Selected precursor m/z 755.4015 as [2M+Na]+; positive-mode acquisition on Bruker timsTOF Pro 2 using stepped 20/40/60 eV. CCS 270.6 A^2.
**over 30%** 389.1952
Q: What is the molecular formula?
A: C21H26N4O2
Q: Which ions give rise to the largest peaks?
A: 389.1952 C21H26N4NaO2+
